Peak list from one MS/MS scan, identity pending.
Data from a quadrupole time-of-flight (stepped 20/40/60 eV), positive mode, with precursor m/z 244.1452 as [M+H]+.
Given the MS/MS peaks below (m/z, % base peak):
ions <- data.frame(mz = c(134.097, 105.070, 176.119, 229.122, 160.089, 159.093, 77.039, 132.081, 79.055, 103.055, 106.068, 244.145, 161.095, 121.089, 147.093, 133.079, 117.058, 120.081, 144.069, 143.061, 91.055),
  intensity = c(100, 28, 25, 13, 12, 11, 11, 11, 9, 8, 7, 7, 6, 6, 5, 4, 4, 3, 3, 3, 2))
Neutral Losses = CH3 (a methyl radical) to 229.122
Formula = C14H17N3O
Smiles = Cc1cccc(C)c1NCc1noc(C2CC2)n1
